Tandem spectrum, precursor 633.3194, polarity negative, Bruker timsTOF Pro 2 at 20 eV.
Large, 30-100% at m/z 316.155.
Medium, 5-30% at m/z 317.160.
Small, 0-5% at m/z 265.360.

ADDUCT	[2M-H]-
FORMULA	C18H23NO4
FRAGMENTS	316.155 C18H22NO4-
